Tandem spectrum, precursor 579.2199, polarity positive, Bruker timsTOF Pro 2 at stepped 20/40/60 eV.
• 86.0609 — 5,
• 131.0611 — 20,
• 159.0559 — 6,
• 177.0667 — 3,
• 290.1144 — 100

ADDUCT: [2M+H]+
FORMULA: C14H15N3O4
RDBE: 9
GROUPS: carboxylic acid; amide; benzene ring; morpholine; pyrazole
SMILES: O=C(O)C1CN(C(=O)Cc2n[nH]c3ccccc23)CCO1
NAME: 4-[2-(1H-indazol-3-yl)acetyl]morpholine-2-carboxylic acid
